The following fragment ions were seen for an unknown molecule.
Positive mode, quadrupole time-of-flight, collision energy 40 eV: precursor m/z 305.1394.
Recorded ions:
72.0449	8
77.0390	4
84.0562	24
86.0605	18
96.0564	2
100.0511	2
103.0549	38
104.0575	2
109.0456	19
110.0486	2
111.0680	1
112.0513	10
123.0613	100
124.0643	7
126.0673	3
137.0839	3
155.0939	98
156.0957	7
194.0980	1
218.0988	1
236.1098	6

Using [M+H]+, the arithmetic 305.1394 - 1.0073 gives 304.1321 Da for M.
Of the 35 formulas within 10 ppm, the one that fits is C15H17FN4O2 (-4.7 ppm, RDBE 9).
Which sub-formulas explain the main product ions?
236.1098 C13H15FNO2+, loss of C2H3N3
123.0613 C8H8F+, loss of C7H10N4O2
109.0456 C7H6F+, loss of C8H12N4O2; fluorobenzyl
86.0605 C4H8NO+, loss of C11H10FN3O
84.0562 C3H6N3+, loss of C12H12FNO2
77.0390 C6H5+, loss of C9H13FN4O2; phenyl
72.0449 C3H6NO+, loss of C12H12FN3O
Each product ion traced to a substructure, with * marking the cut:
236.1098 *C1CN(C(=O)CCc2ccccc2F)CCO1
123.0613 *CCc1ccccc1F
109.0456 *Cc1ccccc1F
86.0605 *C1CN(*)CCO1
So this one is 3-(2-fluorophenyl)-1-[2-(1H-1,2,4-triazol-3-yl)morpholin-4-yl]propan-1-one, C15H17FN4O2, with SMILES c1(F)ccccc1CCC(=O)N1CCOC(c2nc[nH]n2)C1.
